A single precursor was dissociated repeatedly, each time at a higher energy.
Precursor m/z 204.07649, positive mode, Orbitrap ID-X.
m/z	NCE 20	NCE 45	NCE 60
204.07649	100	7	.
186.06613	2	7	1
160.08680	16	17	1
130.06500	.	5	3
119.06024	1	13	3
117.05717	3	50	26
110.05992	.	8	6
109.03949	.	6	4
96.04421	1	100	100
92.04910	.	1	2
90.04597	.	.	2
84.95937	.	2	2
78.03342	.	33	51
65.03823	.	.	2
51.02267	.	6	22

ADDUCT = [M+H]+
FRAGMENTS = 160.08680 C9H10N3+; 78.03342 C5H4N+
FORMULA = C10H9N3O2
SMILES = Cc1c(C(=O)O)cnn1-c1ccccn1
